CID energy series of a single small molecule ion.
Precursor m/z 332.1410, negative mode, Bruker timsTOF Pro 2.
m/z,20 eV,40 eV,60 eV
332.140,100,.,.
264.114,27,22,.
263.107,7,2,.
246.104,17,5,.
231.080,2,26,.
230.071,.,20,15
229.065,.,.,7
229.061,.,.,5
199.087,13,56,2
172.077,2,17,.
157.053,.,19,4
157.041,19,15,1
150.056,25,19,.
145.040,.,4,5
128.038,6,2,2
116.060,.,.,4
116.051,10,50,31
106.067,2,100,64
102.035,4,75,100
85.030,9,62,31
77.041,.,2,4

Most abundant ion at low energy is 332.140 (C20H18N3O2-); at high energy it is 102.035 (C7H4N-).
{"adduct": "[M-H]-", "formula": "C20H19N3O2", "smiles": "CN(C(=O)C1CC1)c1ccccc1C(=O)NCc1ccc(C#N)cc1", "name": "N-[(4-cyanophenyl)methyl]-2-(N-methylcyclopropaneamido)benzamide"}
